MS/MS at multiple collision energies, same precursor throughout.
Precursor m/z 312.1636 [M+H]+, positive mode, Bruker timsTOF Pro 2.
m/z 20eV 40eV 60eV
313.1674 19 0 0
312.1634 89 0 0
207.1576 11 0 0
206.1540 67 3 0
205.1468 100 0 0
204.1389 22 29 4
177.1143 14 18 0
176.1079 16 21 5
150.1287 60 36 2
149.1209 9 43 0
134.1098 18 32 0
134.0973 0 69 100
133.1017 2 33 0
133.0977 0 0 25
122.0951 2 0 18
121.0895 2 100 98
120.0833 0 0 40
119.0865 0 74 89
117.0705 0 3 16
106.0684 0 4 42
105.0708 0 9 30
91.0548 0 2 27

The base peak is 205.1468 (C13H19NO+) when the collision energy is low and 134.0973 (C9H12N+) when it is high.
Fragments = 206.1540 C13H20NO+, 205.1468 C13H19NO+, 204.1389 C13H18NO+, 177.1143 C11H15NO+, 176.1079 C11H14NO+, 150.1287 C10H16N+, 149.1209 C10H15N+, 134.0973 C9H12N+
Formula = C16H25NO3S
Smiles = CCN(C(=O)C(C)S(=O)(=O)C(C)C)c1cc(C)cc(C)c1
